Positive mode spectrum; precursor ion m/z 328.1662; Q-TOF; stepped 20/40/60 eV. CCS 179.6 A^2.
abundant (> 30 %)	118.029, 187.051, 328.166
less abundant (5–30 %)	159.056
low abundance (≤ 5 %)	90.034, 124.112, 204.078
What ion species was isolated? [M+H]+. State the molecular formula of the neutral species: C18H21N3O3. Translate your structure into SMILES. Cc1nc2cc(C(=O)N3CCCCC34CCOC4)ccc2c(=O)[nH]1.
